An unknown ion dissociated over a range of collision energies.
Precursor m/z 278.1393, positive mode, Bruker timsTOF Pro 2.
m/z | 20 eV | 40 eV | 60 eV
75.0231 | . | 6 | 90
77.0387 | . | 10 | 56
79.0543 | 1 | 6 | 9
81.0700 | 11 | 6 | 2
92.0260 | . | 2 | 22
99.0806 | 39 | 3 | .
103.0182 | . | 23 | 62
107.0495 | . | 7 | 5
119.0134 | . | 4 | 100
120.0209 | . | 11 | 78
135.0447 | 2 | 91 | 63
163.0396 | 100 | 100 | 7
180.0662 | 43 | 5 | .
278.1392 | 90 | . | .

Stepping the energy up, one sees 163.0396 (C9H7O3+) lose its lead to 119.0134 (C7H3O2+).
ADDUCT: [M+H]+
FORMULA: C15H19NO4
SMILES: O=C(NC(C)C1CCCO1)c1cccc(C(=O)OC)c1
NAME: methyl 3-{[1-(oxolan-2-yl)ethyl]carbamoyl}benzoate
